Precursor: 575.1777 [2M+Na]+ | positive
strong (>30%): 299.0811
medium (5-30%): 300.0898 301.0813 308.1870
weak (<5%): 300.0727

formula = C14H16N2O2S
instrument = Bruker timsTOF Pro 2
collision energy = 40 eV
ccs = 244.5
